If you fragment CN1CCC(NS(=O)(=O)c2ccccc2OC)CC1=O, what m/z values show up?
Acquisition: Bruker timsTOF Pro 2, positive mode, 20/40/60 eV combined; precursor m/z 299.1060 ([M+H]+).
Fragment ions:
<peaks>
112.076 100 <C6H10NO+>
299.106 55 <C13H19N2O4S+>
77.039 35 <C6H5+>
171.011 23 <C7H7O3S+>
84.081 11 <C5H10N+>
79.054 9 <C6H7+>
111.092 6 <C6H11N2+>
86.060 5 <C4H8NO+>
123.044 5
110.060 4 <C6H8NO+>
95.052 4
</peaks>
Collision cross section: 163.4
